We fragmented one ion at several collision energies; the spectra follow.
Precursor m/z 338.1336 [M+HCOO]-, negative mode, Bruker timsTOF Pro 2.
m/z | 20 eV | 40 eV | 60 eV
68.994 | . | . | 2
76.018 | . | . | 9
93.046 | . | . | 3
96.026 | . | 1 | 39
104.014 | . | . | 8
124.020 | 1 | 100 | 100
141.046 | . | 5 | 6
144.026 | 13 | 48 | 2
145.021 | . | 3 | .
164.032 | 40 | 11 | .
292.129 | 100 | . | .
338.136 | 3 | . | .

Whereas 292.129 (C12H17F3N3O2-) is the most intense fragment under gentle conditions, 124.020 (C6H3FNO-) prevails under harsh ones.
Which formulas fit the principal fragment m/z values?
292.129 C12H17F3N3O2-; 144.026 C6H4F2NO-; 124.020 C6H3FNO-
Formula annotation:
C12H18F3N3O2
2D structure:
CC(C)=CCNC(=O)NC1CC(=O)N(CC(F)(F)F)C1
Any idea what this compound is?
3-(3-methylbut-2-en-1-yl)-1-[5-oxo-1-(2,2,2-trifluoroethyl)pyrrolidin-3-yl]urea
